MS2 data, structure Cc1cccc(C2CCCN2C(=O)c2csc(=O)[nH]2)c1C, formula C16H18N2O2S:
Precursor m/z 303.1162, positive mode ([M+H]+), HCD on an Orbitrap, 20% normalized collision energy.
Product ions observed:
over 30%: [159.1168 [C12H15+]]
5 to 30%: [70.0651 [C4H8N+]; 145.0066 [C4H5N2O2S+]; 157.0066 [C5H5N2O2S+]; 197.0379 [C8H9N2O2S+]; 303.1163 [C16H19N2O2S+]]
up to 5%: [114.0008]
